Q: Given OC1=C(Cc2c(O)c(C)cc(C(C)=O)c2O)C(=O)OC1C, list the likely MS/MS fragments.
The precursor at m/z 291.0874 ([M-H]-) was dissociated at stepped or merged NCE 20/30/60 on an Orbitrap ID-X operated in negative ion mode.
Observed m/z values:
79.0550 65 C6H7-
105.0343 66 C7H5O-
113.0243 198 C5H5O3-
121.0657 32 C8H9O-
123.0450 153 C7H7O2-
149.0242 79 C8H5O3-
165.0553 999 C9H9O3-
177.0555 68 C10H9O3-
291.0861 77 C15H15O6-
